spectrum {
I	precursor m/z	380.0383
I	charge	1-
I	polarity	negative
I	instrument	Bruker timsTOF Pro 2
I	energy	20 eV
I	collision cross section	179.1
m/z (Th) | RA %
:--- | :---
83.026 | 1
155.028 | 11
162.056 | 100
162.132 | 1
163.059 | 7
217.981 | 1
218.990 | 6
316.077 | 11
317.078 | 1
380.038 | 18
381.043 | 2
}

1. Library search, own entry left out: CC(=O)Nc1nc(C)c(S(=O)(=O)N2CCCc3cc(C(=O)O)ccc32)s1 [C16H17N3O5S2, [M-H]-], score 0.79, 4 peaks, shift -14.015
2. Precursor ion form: [M-H]-
3. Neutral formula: C15H15N3O5S2
4. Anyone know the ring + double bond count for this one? 10
5. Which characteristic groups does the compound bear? carboxylic acid, amide, aniline nitrogen, sulfonamide, benzene ring, thiazole
6. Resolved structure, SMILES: CC(=O)Nc1nc(C)c(S(=O)(=O)N2c3ccccc3CC2C(=O)O)s1
